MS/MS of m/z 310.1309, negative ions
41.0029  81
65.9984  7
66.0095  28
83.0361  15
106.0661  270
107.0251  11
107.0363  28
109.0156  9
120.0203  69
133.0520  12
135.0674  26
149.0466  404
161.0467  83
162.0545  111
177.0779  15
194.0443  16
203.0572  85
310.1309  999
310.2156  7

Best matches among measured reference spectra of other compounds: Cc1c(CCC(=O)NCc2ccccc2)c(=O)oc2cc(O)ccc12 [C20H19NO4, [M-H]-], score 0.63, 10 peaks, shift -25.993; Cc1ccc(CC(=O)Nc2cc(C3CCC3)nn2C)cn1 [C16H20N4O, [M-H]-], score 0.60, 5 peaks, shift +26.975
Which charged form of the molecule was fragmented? [M-H]-
What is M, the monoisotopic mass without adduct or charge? 311.1382
Which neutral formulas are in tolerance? C16H17N5O2 (-0.2 ppm), C8H19ClFN9O (-1.1 ppm), C13H21ClF3N3 (+1.8 ppm), C11H18ClN9 (+2.6 ppm); 14 CHNOPSFCl formulas within 5 ppm
Molecular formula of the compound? C16H17N5O2
Proposed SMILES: Cc1ccc(NC(=O)CCc2c(C)nc3nc[nH]n3c2=O)cc1
Instrument: Orbitrap ID-X
Collision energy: NCE 20/45/60 merged
